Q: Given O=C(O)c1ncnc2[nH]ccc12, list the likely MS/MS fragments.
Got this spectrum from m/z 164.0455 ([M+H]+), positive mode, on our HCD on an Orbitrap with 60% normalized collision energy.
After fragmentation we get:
peak_list = [(64.0179, 35), (81.0444, 4), (82.0284, 13), (91.0287, 13), (118.0396, 100, "C6H4N3+"), (136.0502, 3, "C6H6N3O+")]
